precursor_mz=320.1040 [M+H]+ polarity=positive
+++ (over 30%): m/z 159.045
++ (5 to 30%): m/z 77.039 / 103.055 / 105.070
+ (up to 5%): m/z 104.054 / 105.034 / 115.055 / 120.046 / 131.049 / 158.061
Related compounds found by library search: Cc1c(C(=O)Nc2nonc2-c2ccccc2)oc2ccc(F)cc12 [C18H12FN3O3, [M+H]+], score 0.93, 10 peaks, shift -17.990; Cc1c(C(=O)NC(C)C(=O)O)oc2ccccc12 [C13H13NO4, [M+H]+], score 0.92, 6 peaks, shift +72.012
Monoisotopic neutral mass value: 319.0957
Best-fit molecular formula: C18H13N3O3
Is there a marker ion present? 77.039 = phenyl
Structure, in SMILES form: N(C(=O)c1oc2ccccc2c1C)c1nonc1-c1ccccc1
State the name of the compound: 3-methyl-N-(4-phenyl-1,2,5-oxadiazol-3-yl)-1-benzofuran-2-carboxamide
MS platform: Bruker timsTOF Pro 2
Which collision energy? 40 eV
CCS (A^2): 171.9
